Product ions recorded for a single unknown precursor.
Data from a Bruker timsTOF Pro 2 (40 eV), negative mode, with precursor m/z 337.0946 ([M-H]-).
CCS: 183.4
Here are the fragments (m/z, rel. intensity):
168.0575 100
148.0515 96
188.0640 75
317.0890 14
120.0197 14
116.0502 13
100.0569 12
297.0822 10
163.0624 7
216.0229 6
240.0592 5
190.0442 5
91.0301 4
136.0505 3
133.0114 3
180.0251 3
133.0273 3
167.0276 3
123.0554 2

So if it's [M-H]-, the molecule itself is 337.0946 + 1.0073 = 338.1019 Da.
83 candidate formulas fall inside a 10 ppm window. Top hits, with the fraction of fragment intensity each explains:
C7H18ClF3N8S +0.9 ppm, 98%
C15H16F2N4OS +1.7 ppm, 100%
C13H18F3N2O3P +3.4 ppm, 99%
Equal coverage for C15H16F2N4OS and C13H18F3N2O3P in the MS/MS; the formula we report is C15H16F2N4OS (+1.7 ppm, RDBE 9).
The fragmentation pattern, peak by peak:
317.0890 C15H14FN4OS-, loss of hydrogen fluoride (FH)
297.0822 C15H13N4OS-, loss of F2H2
216.0229 C10H6N3OS-, loss of C5H9F2N
190.0442 C9H8N3S-, loss of C6H7F2NO
100.0569 C5H7FN-, loss of C10H8FN3OS
91.0301 C5H3N2-, loss of C10H12F2N2OS
Fragment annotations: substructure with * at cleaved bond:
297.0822 *C(*)C1CCCN1C(=O)Nc1nnc(Cc2ccccc2)s1
216.0229 *C(=O)Nc1nnc(Cc2ccccc2)s1
190.0442 *Nc1nnc(Cc2ccccc2)s1
Here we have (2S)-N-(5-benzyl-1,3,4-thiadiazol-2-yl)-2-(difluoromethyl)pyrrolidine-1-carboxamide, C15H16F2N4OS, whose SMILES is c1(Cc2ccccc2)nnc(NC(=O)N2CCCC2C(F)F)s1.
